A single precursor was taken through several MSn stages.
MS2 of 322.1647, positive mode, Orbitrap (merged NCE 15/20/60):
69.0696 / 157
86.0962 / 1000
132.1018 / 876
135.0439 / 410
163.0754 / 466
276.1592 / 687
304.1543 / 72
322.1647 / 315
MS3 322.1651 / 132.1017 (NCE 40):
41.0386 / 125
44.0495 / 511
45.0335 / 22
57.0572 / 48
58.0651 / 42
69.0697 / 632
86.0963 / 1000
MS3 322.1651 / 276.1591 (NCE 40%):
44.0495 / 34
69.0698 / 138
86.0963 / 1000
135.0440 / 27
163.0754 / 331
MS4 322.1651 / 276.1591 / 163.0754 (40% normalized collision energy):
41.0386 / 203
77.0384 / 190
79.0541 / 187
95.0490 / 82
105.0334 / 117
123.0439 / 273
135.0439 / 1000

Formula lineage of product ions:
C17H24NO5+, minus C11H10O3 gives C6H14NO2+
C17H24NO5+, minus CH2O2 gives C16H22NO3+, minus C6H11NO gives C10H11O2+
Which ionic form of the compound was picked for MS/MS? [M+H]+. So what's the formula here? C17H23NO5. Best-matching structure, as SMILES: CCC(C)C(NC(=O)Cc1ccc2c(c1)OCCCO2)C(=O)O.
